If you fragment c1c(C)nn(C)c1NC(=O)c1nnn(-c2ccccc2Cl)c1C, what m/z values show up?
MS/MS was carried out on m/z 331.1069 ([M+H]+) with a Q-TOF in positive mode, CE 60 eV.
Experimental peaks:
# S [>30%]
111.0005 [C6H4Cl+],128.0505,138.0670 [C6H8N3O+],152.0268,164.0268
# M [5-30%]
75.0239 [C6H3+],81.0458 [C4H5N2+],95.0616 [C5H7N2+],101.0393,110.0722 [C5H8N3+],116.0501,117.0582,130.0660,139.0062,179.0379,192.0224
